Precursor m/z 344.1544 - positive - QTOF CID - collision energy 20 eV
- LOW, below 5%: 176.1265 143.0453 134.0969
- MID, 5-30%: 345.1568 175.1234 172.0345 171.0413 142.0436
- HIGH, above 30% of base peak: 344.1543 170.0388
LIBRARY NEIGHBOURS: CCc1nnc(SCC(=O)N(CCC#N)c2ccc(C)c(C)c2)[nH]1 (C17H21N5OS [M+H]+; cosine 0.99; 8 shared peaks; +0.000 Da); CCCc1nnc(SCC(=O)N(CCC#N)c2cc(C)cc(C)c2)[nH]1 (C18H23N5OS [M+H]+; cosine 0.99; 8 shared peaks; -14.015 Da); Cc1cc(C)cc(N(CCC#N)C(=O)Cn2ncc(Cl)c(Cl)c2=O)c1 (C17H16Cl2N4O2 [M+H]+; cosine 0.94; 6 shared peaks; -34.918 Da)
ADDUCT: [M+H]+
NEUTRAL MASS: 343.1467
CANDIDATE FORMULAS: C17H21N5OS (+1.3 ppm), C13H29NO5S2 (-4.6 ppm), C11H21ClF3N7 (-8.1 ppm); 50 CHNOPSFCl formulas within 10 ppm
FORMULA: C17H21N5OS
RDBE: 10
SMILES: CCc1nnc(SCC(=O)N(CCC#N)c2cc(C)cc(C)c2)[nH]1
